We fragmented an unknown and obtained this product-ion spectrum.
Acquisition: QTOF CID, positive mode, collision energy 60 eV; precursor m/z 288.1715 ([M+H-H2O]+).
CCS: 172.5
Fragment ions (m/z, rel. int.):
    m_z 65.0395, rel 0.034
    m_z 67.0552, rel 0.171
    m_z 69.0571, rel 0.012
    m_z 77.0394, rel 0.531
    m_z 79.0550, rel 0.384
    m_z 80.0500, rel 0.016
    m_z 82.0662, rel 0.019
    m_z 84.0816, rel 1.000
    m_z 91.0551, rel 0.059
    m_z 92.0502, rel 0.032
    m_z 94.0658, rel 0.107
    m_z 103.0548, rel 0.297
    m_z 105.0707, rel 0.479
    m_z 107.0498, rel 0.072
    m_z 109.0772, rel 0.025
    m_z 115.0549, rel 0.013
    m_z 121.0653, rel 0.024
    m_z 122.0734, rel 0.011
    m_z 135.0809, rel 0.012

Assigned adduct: [M+H-H2O]+. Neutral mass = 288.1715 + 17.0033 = 305.1748 Da.
Note: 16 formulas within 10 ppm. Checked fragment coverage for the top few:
C9H23N9OS +0.5 ppm, 100%
C16H23N3O3 +2.8 ppm, 100%
C10H24N7O2P +6.2 ppm, 100%
C9H20FN9O2 +7.8 ppm, 100%
C11H21F2N7O -9.1 ppm, 100%
Result: C16H23N3O3 (+2.8 ppm, RDBE 7). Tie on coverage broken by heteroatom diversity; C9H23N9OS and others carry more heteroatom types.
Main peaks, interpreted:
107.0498 C7H7O+, loss of C9H15N3O
94.0658 C6H8N+, loss of C10H14N2O2
92.0502 C6H6N+, loss of C10H16N2O2
91.0551 C7H7+, loss of C9H15N3O2
84.0816 C5H10N+, loss of C11H12N2O2; tetrahydropyridinium (piperidine type)
79.0550 C6H7+, loss of C10H15N3O2
77.0394 C6H5+, loss of C10H17N3O2
67.0552 C5H7+, loss of C11H15N3O2
65.0395 C5H5+, loss of C11H17N3O2
Note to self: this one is Cn1cccc1C1COCCN1C(=O)CN1CCCCC1=O, C16H23N3O3.
Isomers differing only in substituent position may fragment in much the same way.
